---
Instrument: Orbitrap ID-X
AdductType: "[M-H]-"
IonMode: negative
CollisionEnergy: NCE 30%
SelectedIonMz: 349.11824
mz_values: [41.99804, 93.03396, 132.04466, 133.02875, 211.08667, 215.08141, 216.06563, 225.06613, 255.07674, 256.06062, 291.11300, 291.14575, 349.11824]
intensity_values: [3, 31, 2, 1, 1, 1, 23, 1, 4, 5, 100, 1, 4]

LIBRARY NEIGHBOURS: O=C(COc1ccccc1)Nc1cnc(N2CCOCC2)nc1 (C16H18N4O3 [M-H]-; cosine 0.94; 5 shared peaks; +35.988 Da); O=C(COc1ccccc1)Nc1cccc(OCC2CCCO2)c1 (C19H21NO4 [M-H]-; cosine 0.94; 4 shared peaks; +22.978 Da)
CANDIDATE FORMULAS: C15H19ClN6O2 (-0.8 ppm), C10H20Cl2N10 (+1.6 ppm), C20H18N2O4 (-3.3 ppm); 45 CHNOPSFCl formulas within 5 ppm
FORMULA: C20H18N2O4
PRECURSOR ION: C20H17N2O4-
DIAGNOSTIC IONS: 41.99804 = cyanate
SMILES: O=C(COc1ccccc1)Nc1cccc(C(=O)NCc2ccco2)c1
